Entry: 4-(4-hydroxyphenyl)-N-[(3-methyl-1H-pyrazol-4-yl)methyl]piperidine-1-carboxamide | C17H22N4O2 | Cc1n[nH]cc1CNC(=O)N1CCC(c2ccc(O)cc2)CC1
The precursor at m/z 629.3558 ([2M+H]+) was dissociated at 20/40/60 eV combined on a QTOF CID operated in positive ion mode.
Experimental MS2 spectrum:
INTENSE [above 30% of base peak] | 315.1825 [C17H23N4O2+] 204.1027 [C12H14NO2+] 83.0615 [C4H7N2+]
MODERATE [5-30%] | 233.1298 [C13H17N2O2+] 95.0609 [C5H7N2+] 176.1072 [C11H14NO+] 138.0658 [C6H8N3O+]
FAINT [below 5%] | 221.1290 [C12H17N2O2+] 178.1233 [C11H16NO+] 161.0954 [C11H13O+]
CCS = 243.2
